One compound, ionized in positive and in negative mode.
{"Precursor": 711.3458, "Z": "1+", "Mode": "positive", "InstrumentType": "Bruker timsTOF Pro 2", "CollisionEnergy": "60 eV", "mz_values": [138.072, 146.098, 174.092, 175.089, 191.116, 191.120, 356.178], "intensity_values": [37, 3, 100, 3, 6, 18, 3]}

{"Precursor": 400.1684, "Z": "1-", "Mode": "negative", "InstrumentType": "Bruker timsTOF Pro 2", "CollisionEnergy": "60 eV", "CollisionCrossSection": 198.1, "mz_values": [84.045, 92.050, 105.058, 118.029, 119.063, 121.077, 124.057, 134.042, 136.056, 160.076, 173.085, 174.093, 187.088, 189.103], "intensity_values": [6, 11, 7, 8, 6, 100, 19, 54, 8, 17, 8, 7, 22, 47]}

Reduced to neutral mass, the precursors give 355.1693 from 711.3458 as [2M+H]+; 355.1702 from 400.1684 as [M+HCOO]-.
1. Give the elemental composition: C20H22FN3O2
2. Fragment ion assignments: from the [M+HCOO]- precursor, 189.103 C11H13N2O-; 187.088 C11H11N2O-; 134.042 C8H5FN-; 124.057 C7H7FN-; 121.077 C7H9N2-
3. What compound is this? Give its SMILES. Cc1cc(F)ccc1NCC(=O)NCc1cccc(NC(=O)C2CC2)c1
